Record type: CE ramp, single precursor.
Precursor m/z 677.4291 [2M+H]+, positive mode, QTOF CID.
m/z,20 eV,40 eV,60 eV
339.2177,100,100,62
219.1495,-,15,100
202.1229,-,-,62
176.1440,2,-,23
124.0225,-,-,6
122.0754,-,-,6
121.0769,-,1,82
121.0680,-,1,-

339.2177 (C20H27N4O+) rules the low-energy spectrum, and 219.1495 (C13H19N2O+) rules the high-energy one.
- What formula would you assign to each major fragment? 339.2177 C20H27N4O+, 219.1495 C13H19N2O+, 202.1229 C13H16NO+, 176.1440 C12H18N+, 121.0769 C7H9N2+
- Formula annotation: C20H26N4O
- Structure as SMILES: O=C(NC1CCc2cn[nH]c2C1)c1ccc(N2CCCCCC2)cc1
